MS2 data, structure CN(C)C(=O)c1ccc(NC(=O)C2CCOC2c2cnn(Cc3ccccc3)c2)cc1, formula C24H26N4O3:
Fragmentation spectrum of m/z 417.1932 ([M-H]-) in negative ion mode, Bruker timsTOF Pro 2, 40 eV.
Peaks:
strong (>30%): 163.088 [C9H11N2O-] 417.195 [C24H25N4O3-]
medium (5-30%): 106.054 [C6H6N2-] 197.109 [C13H13N2-]
weak (<5%): 85.030 [C4H5O2-] 148.065 [C8H8N2O-] 167.062 [C11H7N2-] 185.072 [C11H9N2O-] 209.108 [C14H13N2-] 225.066 [C13H9N2O2-] 227.119 [C14H15N2O-]
